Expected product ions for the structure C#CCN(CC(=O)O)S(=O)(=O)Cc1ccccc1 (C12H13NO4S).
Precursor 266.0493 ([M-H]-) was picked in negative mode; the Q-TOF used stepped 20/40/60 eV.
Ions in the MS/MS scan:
- 266.049 | 30 C12H12NO4S-
- 226.017 | 4 C9H8NO4S-
- 155.018 | 55 C7H7O2S-
- 135.044 | 7
- 112.040 | 50 C5H6NO2-
- 79.957 | 100 O3S-
- 72.008 | 3 C2H2NO2-
- 63.962 | 64 O2S-
